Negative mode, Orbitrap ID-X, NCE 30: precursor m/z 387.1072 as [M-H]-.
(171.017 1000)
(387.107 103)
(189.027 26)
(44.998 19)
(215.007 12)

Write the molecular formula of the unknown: C19H15F3N4O2
Peak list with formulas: 171.017 C7H2F3N2-
functional_groups: amide, lactam, nitrile, benzene ring, pyridine, trifluoromethyl
What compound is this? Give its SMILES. N#Cc1cc(C(=O)Nc2cccc(CN3CCCC3=O)c2)cnc1C(F)(F)F
